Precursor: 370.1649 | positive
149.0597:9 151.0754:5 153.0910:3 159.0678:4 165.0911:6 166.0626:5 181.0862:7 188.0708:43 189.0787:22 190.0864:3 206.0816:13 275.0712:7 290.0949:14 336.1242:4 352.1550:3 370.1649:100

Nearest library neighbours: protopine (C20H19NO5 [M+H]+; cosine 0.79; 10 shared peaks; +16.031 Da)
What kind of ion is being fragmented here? [M+H]+
Deduce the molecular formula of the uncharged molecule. C21H23NO5
Assign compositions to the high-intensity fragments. 352.1550 C21H22NO4+, 336.1242 C20H18NO4+, 290.0949 C19H14O3+
Number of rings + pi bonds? 11
What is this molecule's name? Allocryptopine
Molecular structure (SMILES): COc1ccc2c(c1OC)CN(C)CCc1cc3c(cc1C(=O)C2)OCO3
Which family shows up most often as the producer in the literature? Papaveraceae
Which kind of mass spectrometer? Orbitrap ID-X
Which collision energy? merged NCE 20/45/60
